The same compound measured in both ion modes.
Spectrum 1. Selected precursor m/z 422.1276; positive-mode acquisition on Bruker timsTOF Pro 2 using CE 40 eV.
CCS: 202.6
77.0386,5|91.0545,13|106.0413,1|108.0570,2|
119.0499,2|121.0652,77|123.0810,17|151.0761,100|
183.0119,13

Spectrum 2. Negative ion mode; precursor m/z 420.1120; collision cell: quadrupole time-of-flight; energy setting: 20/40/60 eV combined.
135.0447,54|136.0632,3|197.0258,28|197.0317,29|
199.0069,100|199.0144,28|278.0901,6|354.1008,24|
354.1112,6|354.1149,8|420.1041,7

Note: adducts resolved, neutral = 421.1203 from 422.1276 as [M+H]+, 421.1193 from 420.1120 as [M-H]-.
- Formula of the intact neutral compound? C20H23NO7S
- Label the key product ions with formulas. from the [M-H]- precursor, 199.0069 C8H7O4S-; 135.0447 C8H7O2-
- Assigned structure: COc1ccc(OC)c(CNC(=O)CCS(=O)(=O)c2ccc3c(c2)OCCO3)c1
- Known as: 3-(2,3-dihydro-1,4-benzodioxine-6-sulfonyl)-N-[(2,5-dimethoxyphenyl)methyl]propanamide
